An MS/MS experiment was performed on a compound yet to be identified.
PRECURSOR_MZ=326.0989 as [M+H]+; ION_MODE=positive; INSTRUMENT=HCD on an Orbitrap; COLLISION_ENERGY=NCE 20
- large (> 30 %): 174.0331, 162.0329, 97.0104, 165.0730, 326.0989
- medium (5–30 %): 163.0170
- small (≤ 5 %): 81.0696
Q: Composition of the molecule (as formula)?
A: C14H19N3O2S2
Q: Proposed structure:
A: Cn1cnc(S(=O)(=O)NCC2(c3cccs3)CCCC2)c1
